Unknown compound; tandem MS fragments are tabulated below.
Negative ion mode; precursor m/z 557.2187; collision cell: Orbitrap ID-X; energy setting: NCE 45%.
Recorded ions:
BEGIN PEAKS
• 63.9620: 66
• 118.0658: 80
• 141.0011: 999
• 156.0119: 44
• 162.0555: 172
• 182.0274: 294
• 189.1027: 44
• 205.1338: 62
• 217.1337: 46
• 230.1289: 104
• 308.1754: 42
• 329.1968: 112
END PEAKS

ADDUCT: [M-H]-
FORMULA: C26H34N6O6S
SMILES: NC(N)=NCCCCC(=O)Nc1ccc(CC(NC(=O)C2CCCN2S(=O)(=O)c2ccccc2)C(=O)O)cc1
